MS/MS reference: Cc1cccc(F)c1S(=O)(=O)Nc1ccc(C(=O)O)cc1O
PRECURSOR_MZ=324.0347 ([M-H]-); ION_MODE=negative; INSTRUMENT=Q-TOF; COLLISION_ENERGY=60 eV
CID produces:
89.041 999
106.030 259
109.047 670
CCS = 165.8
